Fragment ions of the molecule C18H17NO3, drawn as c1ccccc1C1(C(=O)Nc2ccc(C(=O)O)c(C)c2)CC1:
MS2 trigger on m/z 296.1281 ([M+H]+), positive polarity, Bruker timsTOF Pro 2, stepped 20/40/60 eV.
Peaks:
77.0394:8 C6H5+
79.0552:5 C6H7+
91.0550:51 C7H7+
115.0548:66 C9H7+
117.0705:100 C9H9+
119.0862:4 C9H11+
122.0607:5 C7H8NO+
134.0605:6 C8H8NO+
135.0446:7 C8H7O2+
145.0654:4 C10H9O+
146.0970:3 C10H12N+
150.0554:8 C8H8NO2+
174.0918:10 C11H12NO+
178.0519:18 C9H8NO3+
218.0836:2 C12H12NO3+
223.0996:3 C15H13NO+
224.1439:10 C16H18N+
252.1389:8 C17H18NO+
268.1339:21 C17H18NO2+
296.1289:59 C18H18NO3+
Collision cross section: 175.7
